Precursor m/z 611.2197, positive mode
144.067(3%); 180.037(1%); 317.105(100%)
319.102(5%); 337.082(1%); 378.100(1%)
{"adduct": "[2M+Na]+", "neutral_mass": "294.1150", "formula": "C13H18N4O2S", "instrument": "Bruker timsTOF Pro 2", "collision_energy": "40 eV", "ccs": "232.1"}
